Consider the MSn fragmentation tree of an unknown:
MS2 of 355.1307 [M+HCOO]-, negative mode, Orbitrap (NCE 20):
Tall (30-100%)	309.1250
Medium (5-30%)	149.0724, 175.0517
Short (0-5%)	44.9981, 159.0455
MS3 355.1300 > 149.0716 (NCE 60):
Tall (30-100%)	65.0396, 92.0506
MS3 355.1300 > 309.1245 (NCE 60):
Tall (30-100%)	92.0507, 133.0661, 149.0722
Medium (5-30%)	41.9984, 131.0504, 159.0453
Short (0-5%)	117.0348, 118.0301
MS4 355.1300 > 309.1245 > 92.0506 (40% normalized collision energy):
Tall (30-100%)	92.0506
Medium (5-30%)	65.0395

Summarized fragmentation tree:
C19H19N2O5- -(C11H10O4)-> C8H9N2O-
C19H19N2O5- -(CH2O2)-> C18H17N2O3- -(C12H11NO3)-> C6H6N-
1. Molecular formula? C18H18N2O3
2. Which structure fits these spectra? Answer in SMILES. c1ccc(NC(=O)C2CCOc3ccccc32)cc1C(=O)NC
